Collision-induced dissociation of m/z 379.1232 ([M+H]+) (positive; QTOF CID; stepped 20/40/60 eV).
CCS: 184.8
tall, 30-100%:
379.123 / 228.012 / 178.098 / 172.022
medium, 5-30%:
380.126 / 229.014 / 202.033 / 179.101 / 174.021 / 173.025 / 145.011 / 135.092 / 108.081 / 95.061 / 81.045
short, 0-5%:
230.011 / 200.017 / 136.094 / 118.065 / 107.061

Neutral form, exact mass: 378.1150. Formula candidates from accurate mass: C10H27N4O5PS2 (-0.3 ppm), C9H21ClF2N8O2S (-1.5 ppm), C20H18N4O2S (+2.3 ppm), C11H28Cl2N6S2 (-9.2 ppm); 144 CHNOPSFCl formulas within 10 ppm. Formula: C20H18N4O2S. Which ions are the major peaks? 228.012 C12H6NO2S+, 202.033 C11H8NOS+, 178.098 C9H12N3O+, 172.022 C10H6NS+, 135.092 C8H11N2+, 108.081 C7H10N+, 95.061 C5H7N2+, 81.045 C4H5N2+. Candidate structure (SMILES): c12ccccc1sc(-c1ccc(C(=O)N3CCC(c4c[nH]cn4)CC3)o1)n2. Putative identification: 2-{5-[4-(1H-imidazol-4-yl)piperidine-1-carbonyl]furan-2-yl}-1,3-benzothiazole.
